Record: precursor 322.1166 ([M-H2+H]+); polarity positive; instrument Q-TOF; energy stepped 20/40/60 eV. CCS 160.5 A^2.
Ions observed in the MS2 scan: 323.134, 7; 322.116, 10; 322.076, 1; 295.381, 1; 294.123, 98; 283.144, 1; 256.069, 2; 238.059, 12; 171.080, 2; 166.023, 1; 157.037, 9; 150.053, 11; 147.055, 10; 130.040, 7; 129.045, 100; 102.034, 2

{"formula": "C16H16F3N3O", "smiles": "CC(C1CC1)N(CC(F)(F)F)C(=O)c1cnc2ccccc2n1"}
